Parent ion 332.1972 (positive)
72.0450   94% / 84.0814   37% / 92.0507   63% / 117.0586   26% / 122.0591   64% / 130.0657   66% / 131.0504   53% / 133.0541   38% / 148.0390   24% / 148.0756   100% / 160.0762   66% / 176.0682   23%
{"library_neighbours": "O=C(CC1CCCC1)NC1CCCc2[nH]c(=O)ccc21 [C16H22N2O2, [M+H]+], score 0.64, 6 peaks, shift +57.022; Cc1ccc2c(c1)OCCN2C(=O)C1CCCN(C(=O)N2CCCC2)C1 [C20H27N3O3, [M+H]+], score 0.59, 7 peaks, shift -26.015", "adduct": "[M+H]+", "neutral_mass": "331.1896", "formula": "C18H25N3O3", "fragments": "160.0762 C10H10NO+; 148.0756 C9H10NO+; 130.0657 C9H8N+; 122.0591 C7H8NO+; 72.0450 C3H6NO+", "diagnostic_ions": "84.0814 = tetrahydropyridinium (piperidine type)", "name": "4-(8-hydroxy-1,2,3,4-tetrahydroquinoline-1-carbonyl)-N,N-dimethylpiperidine-1-carboxamide", "smiles": "CN(C)C(=O)N1CCC(C(=O)N2CCCc3cccc(O)c32)CC1", "instrument": "Bruker timsTOF Pro 2", "collision_energy": "60 eV", "ccs": "177.7"}
